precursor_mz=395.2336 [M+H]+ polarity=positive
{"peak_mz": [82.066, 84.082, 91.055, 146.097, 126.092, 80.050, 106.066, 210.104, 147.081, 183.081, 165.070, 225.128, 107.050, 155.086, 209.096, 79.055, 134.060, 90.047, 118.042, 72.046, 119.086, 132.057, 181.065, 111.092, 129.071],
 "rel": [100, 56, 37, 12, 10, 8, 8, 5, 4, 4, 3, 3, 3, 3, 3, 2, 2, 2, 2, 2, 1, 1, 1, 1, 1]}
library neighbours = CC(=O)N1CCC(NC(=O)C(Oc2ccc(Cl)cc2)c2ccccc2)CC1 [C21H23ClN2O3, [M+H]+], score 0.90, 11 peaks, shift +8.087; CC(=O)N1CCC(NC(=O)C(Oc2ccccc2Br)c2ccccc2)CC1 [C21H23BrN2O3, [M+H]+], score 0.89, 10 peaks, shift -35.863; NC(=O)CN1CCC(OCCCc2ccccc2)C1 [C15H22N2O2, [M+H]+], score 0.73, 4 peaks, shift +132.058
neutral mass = 394.2256
formula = C24H30N2O3
fragments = 210.104 C15H14O+, 146.097 C10H12N+, 126.092 C7H12NO+, 106.066 C7H8N+, 91.055 C7H7+, 84.082 C5H10N+, 82.066 C5H8N+, 80.050 C5H6N+
smiles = CC(=O)N1CCC(NC(=O)C(Oc2cccc(C(C)C)c2)c2ccccc2)CC1
instrument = Bruker timsTOF Pro 2
collision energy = 60 eV
ccs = 199.3
